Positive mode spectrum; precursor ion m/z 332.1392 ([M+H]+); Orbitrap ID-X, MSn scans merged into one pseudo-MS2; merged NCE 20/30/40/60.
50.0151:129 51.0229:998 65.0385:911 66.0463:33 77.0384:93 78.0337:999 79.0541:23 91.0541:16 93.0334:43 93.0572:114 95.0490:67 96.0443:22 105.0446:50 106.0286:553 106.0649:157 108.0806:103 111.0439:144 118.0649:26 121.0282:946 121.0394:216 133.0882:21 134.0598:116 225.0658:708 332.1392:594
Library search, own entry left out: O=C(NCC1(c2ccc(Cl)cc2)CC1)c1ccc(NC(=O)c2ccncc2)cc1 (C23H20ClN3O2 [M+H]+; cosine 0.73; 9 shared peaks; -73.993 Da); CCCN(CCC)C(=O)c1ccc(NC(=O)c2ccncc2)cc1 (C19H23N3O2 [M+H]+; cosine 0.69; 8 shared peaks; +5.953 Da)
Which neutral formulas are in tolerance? C20H17N3O2 (-0.5 ppm), C13H22F4NO2P (-1.5 ppm), C17H18FN3O3 (-3.9 ppm); 29 CHNOPSFCl formulas within 5 ppm
Which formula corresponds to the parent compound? C20H17N3O2
What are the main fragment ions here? 225.0658 C13H9N2O2+; 134.0598 C8H8NO+; 121.0394 C6H5N2O+; 108.0806 C7H10N+; 106.0649 C7H8N+; 106.0286 C6H4NO+; 93.0572 C6H7N+; 78.0337 C5H4N+
Which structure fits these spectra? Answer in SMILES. CN(C(=O)c1ccc(NC(=O)c2ccncc2)cc1)c1ccccc1
Compound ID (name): N-{4-[(methylanilino)carbonyl]phenyl}isonicotinamide
